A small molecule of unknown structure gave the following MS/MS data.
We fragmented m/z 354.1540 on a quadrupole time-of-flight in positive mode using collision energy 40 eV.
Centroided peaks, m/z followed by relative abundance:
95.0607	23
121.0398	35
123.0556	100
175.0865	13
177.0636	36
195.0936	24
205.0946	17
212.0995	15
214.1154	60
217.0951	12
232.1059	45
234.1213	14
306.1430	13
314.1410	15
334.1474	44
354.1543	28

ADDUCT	[M+H]+
FORMULA	C16H18F3N5O
GROUPS	amide; piperidine; imidazole; trifluoromethyl
SMILES	Cc1nnccc1C(=O)N1CCCC(c2nc(C(F)(F)F)cn2C)C1
NAME	3-methyl-4-{3-[1-methyl-4-(trifluoromethyl)-1H-imidazol-2-yl]piperidine-1-carbonyl}pyridazine
